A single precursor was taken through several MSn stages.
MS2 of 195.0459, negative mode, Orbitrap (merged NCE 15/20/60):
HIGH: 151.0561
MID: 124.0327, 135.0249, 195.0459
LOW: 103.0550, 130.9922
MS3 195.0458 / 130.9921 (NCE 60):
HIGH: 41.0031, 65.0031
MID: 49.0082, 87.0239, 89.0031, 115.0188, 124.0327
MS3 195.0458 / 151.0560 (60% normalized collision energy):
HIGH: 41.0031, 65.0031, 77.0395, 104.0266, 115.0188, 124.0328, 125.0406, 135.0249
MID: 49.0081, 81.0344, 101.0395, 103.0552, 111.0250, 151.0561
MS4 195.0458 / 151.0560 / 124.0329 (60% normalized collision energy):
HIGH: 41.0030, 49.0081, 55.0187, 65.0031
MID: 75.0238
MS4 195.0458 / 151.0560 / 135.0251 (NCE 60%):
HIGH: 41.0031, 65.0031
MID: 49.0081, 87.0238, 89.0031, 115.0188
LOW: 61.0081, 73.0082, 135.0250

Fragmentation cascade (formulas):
C10H8FO3-, minus CO2 gives C9H8FO-, minus C2H3 gives C7H5FO-
C10H8FO3-, minus CO2 gives C9H8FO-, minus CH4 gives C8H4FO-
ADDUCT	[M-H]-
FORMULA	C10H9FO3
SMILES	O=C(O)C1COc2ccc(F)cc2C1
